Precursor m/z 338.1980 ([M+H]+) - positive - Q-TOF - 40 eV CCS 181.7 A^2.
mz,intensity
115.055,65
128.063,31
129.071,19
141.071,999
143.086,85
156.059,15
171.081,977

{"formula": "C19H23N5O", "groups": "methoxy; primary amine; tertiary amine; benzene ring; pyrrolidine", "smiles": "c1(OC)ccc2ccccc2c1CN1CCC(n2cc(CN)nn2)C1", "name": "1-(1-{1-[(2-methoxynaphthalen-1-yl)methyl]pyrrolidin-3-yl}-1H-1,2,3-triazol-4-yl)methanamine"}
